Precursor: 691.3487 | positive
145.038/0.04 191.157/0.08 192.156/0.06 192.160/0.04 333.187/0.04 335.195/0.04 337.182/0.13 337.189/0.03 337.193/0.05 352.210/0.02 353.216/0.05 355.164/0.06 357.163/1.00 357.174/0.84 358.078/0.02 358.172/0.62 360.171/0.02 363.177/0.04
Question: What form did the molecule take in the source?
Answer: [2M+Na]+
Question: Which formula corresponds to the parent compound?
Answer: C20H22N4O
Question: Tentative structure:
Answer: Cc1cccc(N2CCN(C(=O)c3c[nH]c4ncccc34)CC2)c1C
Question: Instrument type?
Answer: Bruker timsTOF Pro 2
Question: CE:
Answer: 40 eV
Question: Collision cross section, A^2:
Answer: 287.8
